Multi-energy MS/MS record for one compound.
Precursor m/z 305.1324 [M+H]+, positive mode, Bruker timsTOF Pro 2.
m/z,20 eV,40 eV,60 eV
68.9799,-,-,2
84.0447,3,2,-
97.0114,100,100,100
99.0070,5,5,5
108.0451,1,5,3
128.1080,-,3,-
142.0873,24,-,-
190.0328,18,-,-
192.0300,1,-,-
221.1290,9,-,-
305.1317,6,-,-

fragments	190.0328 C10H8NOS+; 142.0873 C7H12NO2+; 97.0114 C5H5S+
formula	C16H20N2O2S
smiles	c1csc(Cn2cccc2C(=O)N2CC(C)OC(C)C2)c1
